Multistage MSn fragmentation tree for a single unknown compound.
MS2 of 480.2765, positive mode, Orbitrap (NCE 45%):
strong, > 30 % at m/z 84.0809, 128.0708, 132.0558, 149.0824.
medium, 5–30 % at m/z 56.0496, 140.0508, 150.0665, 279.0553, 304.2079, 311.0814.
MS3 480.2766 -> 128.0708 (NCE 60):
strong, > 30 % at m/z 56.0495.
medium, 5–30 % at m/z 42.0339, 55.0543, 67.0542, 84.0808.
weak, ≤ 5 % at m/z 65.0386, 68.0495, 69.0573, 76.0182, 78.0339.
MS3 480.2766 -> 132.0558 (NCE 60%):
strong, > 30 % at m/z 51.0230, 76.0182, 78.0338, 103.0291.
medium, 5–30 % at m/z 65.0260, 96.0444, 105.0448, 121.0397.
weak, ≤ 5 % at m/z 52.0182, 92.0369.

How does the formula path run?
C27H35FN5O2+ -(C20H29FN2O2)-> C7H6N3+
Question: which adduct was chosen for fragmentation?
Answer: [M+H]+
Question: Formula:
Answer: C27H34FN5O2
Question: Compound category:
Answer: Steroids and steroid derivatives / Androstane steroids
Question: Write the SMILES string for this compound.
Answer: CN1C(=O)C(F)=CC2(C)C3CCC4(C)C(C(=O)NCc5nc6ncccc6[nH]5)CCC4C3CCC12
